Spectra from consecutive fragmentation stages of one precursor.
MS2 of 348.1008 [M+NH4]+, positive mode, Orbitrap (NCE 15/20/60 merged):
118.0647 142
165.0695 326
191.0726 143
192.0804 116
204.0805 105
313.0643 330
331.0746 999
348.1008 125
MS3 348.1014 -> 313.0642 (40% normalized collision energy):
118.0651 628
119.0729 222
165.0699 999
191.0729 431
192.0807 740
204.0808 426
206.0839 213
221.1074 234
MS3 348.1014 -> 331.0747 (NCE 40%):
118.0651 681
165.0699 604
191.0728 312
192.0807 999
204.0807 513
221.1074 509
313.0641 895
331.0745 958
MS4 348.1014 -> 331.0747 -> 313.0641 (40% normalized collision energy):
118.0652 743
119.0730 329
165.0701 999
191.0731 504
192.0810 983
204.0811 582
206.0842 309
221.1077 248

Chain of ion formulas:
C16H18N3O4S+ -(H5NO)-> C16H13N2O3S+
C16H18N3O4S+ -(H3N)-> C16H15N2O4S+ -(H2O)-> C16H13N2O3S+
Suggest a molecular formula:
C16H14N2O4S
Proposed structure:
N#Cc1ccccc1S(=O)(=O)NCCc1cccc(C(=O)O)c1
